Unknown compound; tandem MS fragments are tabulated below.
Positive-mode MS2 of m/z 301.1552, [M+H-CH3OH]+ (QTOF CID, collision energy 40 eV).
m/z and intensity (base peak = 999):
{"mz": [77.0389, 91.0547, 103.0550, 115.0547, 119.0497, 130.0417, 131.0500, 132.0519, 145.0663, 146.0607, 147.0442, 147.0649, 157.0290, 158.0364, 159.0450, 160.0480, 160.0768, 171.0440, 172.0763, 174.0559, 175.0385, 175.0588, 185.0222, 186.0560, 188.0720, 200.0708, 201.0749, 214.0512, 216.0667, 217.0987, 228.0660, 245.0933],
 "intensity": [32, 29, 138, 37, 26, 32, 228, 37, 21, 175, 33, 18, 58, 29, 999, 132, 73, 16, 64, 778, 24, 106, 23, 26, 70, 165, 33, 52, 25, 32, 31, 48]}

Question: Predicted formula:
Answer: C18H24N2O4
Question: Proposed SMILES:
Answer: COCc1c(C(=O)N(C)CC(=O)NC(C)(C)C)oc2ccccc12
